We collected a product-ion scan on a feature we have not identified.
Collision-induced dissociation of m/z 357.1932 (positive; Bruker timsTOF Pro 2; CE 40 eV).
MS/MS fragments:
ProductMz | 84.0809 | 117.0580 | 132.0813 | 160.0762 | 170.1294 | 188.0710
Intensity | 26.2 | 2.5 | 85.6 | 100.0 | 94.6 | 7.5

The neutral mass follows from [M+H]+ as 357.1932 - 1.0073 = 356.1859 Da.
formula_candidates=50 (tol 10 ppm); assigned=C19H24N4O3; error=+3.0 ppm; rdbe=10
Taking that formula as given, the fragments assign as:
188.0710 C11H10NO2+, loss of C8H15N3O
170.1294 C8H16N3O+, loss of C11H9NO2
160.0762 C10H10NO+, loss of C9H15N3O2
132.0813 C9H10N+, loss of C10H15N3O3
84.0809 C5H10N+, loss of C14H15N3O3; tetrahydropyridinium (piperidine type)
Here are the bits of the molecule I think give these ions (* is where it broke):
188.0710 *C(=O)CN1C(=O)CCc2ccccc21
170.1294 *N1CCCC(N2CCNC2=O)C1
160.0762 *CN1C(=O)CCc2ccccc21
84.0809 *C1CCCN(*)C1
Hit: 1-{2-oxo-2-[3-(2-oxoimidazolidin-1-yl)piperidin-1-yl]ethyl}-1,2,3,4-tetrahydroquinolin-2-one, C19H24N4O3, O=C(CN1C(=O)CCc2ccccc21)N1CCCC(N2CCNC2=O)C1
